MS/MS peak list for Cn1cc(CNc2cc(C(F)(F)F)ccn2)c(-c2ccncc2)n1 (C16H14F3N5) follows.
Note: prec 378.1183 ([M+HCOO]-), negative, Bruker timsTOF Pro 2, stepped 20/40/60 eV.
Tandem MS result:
strong, above 30% of base peak: m/z 332.1132
medium, 5-30%: m/z 115.0424,158.0718
Ion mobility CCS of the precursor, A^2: 199.8
